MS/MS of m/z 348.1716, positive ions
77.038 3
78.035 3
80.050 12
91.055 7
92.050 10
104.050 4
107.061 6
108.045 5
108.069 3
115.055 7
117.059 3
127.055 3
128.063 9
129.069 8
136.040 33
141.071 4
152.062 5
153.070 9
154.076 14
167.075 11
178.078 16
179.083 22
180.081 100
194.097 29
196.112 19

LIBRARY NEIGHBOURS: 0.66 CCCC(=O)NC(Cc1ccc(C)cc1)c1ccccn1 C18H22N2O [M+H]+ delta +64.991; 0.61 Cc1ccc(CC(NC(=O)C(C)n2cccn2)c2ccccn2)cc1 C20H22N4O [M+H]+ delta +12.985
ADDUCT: [M+H]+
NEUTRAL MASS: 347.1634
FORMULA: C21H21N3O2
NAME: 6-methyl-N-[2-(4-methylphenyl)-1-(pyridin-3-yl)ethyl]-4-oxo-1,4-dihydropyridine-3-carboxamide
SMILES: Cc1ccc(CC(NC(=O)c2c[nH]c(C)cc2=O)c2cccnc2)cc1
INSTRUMENT: Bruker timsTOF Pro 2
COLLISION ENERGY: 60 eV
CCS: 190.3
